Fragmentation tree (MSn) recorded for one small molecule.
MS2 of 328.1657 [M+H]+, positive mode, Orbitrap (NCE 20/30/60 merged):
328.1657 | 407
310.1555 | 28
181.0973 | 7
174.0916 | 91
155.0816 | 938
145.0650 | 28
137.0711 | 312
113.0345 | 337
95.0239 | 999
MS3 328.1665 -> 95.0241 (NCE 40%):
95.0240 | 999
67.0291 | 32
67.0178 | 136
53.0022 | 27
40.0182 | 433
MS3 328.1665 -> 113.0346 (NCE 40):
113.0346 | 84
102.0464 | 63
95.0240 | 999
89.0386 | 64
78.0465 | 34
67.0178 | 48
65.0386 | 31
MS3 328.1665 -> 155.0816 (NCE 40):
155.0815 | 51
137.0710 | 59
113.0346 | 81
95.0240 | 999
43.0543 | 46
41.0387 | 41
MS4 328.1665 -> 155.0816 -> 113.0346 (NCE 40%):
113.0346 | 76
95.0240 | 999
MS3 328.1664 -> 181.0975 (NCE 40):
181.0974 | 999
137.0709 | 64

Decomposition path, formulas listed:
C18H22N3O3+ -(C14H19NO2)-> C4H3N2O+
1. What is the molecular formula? C18H21N3O3
2. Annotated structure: CC(C)n1ccc(C(=O)N2CC(C(=O)O)C(c3ccccc3)C2)n1
